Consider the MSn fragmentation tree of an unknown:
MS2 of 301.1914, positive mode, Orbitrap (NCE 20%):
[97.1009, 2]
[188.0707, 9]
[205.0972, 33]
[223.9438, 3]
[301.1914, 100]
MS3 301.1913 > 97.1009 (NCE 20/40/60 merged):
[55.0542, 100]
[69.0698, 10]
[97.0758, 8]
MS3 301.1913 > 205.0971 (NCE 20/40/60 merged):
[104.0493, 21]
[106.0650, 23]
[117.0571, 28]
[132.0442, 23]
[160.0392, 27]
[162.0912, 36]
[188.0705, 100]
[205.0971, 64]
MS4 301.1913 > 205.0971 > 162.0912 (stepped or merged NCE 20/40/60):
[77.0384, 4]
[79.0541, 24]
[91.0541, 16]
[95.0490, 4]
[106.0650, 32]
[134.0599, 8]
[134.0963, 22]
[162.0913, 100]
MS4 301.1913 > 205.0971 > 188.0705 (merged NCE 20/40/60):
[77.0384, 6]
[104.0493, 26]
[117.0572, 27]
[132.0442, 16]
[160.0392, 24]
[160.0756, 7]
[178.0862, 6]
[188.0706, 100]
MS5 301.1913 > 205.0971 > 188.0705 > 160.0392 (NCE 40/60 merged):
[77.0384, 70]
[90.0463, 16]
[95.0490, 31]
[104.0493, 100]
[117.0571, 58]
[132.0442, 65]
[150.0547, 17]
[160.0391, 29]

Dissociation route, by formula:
C18H25N2O2+ -(C11H12N2O2)-> C7H13+
C18H25N2O2+ -(C7H12)-> C11H13N2O2+ -(CHNO)-> C10H12NO+
C18H25N2O2+ -(C7H12)-> C11H13N2O2+ -(H3N)-> C11H10NO2+ -(C2H4)-> C9H6NO2+
{"adduct": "[M+H]+", "formula": "C18H24N2O2", "smiles": "CCN1C(=O)Cc2cc(C(=O)NC3CCCCCC3)ccc21", "name": "N-CYCLOHEPTYL-1-ETHYL-2-OXO-2,3-DIHYDRO-1H-INDOLE-5-CARBOXAMIDE"}
